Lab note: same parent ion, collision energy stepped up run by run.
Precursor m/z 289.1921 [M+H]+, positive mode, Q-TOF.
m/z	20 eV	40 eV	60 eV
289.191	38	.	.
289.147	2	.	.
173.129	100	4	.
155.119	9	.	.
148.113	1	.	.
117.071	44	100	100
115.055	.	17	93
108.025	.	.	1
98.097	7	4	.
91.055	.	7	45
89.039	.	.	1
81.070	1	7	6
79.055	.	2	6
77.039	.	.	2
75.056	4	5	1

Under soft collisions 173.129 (C8H17N2O2+) leads; under hard collisions 117.071 (C9H9+) leads.
- Which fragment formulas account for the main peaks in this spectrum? 173.129 C8H17N2O2+, 117.071 C9H9+, 115.055 C9H7+, 91.055 C7H7+
- what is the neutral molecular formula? C17H24N2O2
- Structure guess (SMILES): C1(NC(=O)N(C)C2CCc3ccccc32)CCC(O)CC1
